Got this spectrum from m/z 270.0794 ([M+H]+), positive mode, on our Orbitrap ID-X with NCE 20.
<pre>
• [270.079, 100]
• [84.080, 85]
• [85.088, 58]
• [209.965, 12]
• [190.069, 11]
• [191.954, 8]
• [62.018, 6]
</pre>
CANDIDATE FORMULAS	C12H15NO4S (-0.2 ppm), C11H13FN3O2P (-3.0 ppm), C9H13F2NO6 (+3.8 ppm), C13H16FNS2 (+4.8 ppm); 11 CHNOPSFCl formulas within 5 ppm
FORMULA	C12H15NO4S
PRECURSOR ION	C12H16NO4S+
FRAGMENTS	85.088 C5H11N+, 84.080 C5H10N+
DIAGNOSTIC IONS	84.080 = tetrahydropyridinium (piperidine type)
SMILES	O=C(O)c1cccc(S(=O)(=O)N2CCCCC2)c1
